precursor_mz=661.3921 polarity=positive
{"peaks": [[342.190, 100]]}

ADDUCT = [2M+Na]+
FORMULA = C16H25N5O2
PRECURSOR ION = C32H50N10NaO4+
FRAGMENTS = 342.190 C16H25N5NaO2+
INSTRUMENT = Bruker timsTOF Pro 2
COLLISION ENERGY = 60 eV
CCS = 264.4
